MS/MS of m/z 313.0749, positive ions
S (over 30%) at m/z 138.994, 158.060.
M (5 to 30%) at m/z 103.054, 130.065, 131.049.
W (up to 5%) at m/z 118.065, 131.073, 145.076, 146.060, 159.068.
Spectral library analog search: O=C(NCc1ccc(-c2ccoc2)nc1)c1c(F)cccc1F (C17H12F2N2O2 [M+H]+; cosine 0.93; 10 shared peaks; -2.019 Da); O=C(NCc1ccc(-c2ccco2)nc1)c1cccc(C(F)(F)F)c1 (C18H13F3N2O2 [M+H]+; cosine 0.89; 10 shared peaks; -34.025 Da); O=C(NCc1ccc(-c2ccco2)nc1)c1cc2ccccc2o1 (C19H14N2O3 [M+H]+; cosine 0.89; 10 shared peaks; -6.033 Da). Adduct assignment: [M+H]+. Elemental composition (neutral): C17H13ClN2O2. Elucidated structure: O=C(NCc1ccc(-c2ccco2)nc1)c1ccccc1Cl. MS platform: Orbitrap ID-X. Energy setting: NCE 60%.
